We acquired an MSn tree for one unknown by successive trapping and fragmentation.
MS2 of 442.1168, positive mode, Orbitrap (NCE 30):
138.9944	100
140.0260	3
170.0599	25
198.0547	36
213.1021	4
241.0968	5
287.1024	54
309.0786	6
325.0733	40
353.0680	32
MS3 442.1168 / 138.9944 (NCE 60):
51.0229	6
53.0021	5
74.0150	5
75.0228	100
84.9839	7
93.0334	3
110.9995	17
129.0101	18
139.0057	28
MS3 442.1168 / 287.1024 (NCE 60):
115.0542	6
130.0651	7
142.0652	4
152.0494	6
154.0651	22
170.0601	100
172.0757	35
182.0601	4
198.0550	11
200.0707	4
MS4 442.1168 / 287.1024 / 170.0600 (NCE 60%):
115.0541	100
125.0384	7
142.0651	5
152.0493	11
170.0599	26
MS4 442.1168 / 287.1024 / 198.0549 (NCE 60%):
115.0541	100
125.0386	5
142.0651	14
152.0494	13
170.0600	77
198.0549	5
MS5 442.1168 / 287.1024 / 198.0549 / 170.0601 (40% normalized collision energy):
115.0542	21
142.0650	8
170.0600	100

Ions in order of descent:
C22H21ClN3O5+, minus C15H17N3O4 gives C7H4ClO+
C22H21ClN3O5+, minus C7H6ClNO gives C15H15N2O4+, minus C4H7NO3 gives C11H8NO+
C22H21ClN3O5+, minus C7H6ClNO gives C15H15N2O4+, minus C3H7NO2 gives C12H8NO2+, minus CO gives C11H8NO+
What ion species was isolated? [M+H]+
Write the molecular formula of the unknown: C22H20ClN3O5
Compound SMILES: CC(NC(=O)C(Cc1cc(=O)[nH]c2ccccc12)NC(=O)c1ccc(Cl)cc1)C(=O)O
